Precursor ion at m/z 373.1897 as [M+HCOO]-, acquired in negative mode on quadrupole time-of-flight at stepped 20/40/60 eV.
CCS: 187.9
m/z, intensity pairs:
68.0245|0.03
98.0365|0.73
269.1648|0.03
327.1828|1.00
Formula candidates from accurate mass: C14H30ClFN2O3 (-4.3 ppm), C18H24N4O2 (+4.8 ppm), C18H32OS2 (+6.2 ppm), C13H24F4N4O (+8.8 ppm), C10H23F3N8O (-9.7 ppm); 28 CHNOPSFCl formulas within 10 ppm. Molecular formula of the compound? C18H24N4O2. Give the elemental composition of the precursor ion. C19H25N4O4-. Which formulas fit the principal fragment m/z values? 327.1828 C18H23N4O2-; 98.0365 C3H4N3O-. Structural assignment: Cc1cccc(C(=O)NC2CCCCC2n2cc(CO)nn2)c1C.
